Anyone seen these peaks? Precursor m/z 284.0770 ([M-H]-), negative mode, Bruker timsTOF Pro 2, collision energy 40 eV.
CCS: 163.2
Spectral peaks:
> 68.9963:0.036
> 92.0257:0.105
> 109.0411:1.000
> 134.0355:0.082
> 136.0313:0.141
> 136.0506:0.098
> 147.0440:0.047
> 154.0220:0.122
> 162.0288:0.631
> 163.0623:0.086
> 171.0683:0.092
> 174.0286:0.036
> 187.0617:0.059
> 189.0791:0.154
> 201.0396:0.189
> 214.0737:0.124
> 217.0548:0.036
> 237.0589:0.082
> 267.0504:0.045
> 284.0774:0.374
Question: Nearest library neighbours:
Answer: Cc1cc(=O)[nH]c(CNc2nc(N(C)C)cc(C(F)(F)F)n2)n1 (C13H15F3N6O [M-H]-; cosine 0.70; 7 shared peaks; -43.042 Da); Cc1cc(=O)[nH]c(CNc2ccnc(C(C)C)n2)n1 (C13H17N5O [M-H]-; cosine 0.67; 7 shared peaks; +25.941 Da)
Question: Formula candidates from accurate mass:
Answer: C11H10F3N5O (+1.9 ppm), C10H21Cl2N3S (+3.3 ppm), C11H18F3NS2 (+3.5 ppm), C9H16FNO8 (-6.0 ppm); 28 CHNOPSFCl formulas within 10 ppm
Question: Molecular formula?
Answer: C11H10F3N5O
Question: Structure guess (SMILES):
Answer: Cc1cc(=O)[nH]c(CNc2nccc(C(F)(F)F)n2)n1
